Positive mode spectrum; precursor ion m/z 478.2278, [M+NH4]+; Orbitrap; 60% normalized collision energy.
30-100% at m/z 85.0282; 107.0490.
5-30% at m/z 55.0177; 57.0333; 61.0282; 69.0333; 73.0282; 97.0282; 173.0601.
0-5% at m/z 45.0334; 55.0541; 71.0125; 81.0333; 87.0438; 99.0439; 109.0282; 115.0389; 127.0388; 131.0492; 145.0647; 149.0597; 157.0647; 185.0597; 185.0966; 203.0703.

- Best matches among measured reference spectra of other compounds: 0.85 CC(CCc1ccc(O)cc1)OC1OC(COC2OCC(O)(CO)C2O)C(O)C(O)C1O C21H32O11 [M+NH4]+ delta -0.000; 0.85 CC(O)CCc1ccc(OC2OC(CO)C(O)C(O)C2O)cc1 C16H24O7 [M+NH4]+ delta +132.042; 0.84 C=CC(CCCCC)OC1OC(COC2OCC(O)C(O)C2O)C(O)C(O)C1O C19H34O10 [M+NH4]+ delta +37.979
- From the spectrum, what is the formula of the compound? C21H32O11
- Annotate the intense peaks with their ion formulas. 107.0490 C7H7O+, 85.0282 C4H5O2+, 69.0333 C4H5O+
- Superclass/class: Fatty acyl glycosides
- Detected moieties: phenol; alcohol; glycoside; benzene ring
- Annotation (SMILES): CC(CCc1ccc(O)cc1)OC1OC(COC2OC(CO)C(O)C2O)C(O)C(O)C1O
- Can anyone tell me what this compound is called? 6''-Arabinosylrhododendrin
- Has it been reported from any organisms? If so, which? Betula platyphylla, Betula pendula
